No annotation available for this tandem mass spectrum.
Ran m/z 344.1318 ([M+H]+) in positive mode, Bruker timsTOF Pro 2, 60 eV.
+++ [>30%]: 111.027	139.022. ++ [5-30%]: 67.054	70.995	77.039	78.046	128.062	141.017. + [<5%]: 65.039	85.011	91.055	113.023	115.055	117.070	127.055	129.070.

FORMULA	C19H21NO3S
SMILES	Cc1cc(C(=O)N2CCC(C(=O)O)(c3ccccc3)CC2)c(C)s1
